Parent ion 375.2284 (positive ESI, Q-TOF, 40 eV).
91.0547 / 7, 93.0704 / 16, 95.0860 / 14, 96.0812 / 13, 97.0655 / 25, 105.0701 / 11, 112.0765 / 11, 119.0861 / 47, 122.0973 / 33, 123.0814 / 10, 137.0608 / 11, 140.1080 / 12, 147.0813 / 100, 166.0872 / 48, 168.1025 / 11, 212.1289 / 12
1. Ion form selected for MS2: [M+H]+
2. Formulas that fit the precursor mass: C13H32ClFN6O3 (+0.7 ppm), C21H30N2O4 (+1.5 ppm), C19H35FN2S2 (-3.9 ppm), C16H30F4N2O3 (+5.0 ppm); 42 CHNOPSFCl formulas within 10 ppm
3. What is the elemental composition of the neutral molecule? C21H30N2O4
4. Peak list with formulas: 166.0872 C9H12NO2+; 147.0813 C10H11O+; 122.0973 C8H12N+; 119.0861 C9H11+; 97.0655 C6H9O+; 96.0812 C6H10N+; 95.0860 C7H11+; 93.0704 C7H9+
5. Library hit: N-(6,7-dimethyl-2,3-dihydro-1-benzofuran-3-yl)-1-ethoxy-3-hydroxy-7-azaspiro[3.5]nonane-7-carboxamide
6. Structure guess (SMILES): O(CC)C1CC(O)C12CCN(C(=O)NC1COc3c1ccc(C)c3C)CC2
